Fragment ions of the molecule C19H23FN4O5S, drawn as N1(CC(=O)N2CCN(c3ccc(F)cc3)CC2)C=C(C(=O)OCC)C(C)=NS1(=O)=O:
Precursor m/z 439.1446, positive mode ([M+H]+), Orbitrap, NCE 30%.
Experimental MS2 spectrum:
strong (>30%): 84.0442 142.0861 151.0501 169.0608 177.0822 178.0901 179.0978 221.1084 234.1035 246.1033 301.1455 313.1458 329.1405 393.1023 439.1440
medium (5-30%): 150.0712 181.1134 272.1191 347.1508 359.1873
